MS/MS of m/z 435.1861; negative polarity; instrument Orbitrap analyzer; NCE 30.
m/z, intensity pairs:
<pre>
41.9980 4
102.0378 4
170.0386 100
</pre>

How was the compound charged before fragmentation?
[M-H]-
Which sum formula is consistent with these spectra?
C24H28N4O2S
What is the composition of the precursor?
C24H27N4O2S-
Which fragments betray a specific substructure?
41.9980 = cyanate
Canonical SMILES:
CC(C)c1ccc(C(=O)NC(Cc2ccccc2)c2nnc(N3CCSCC3)o2)cc1
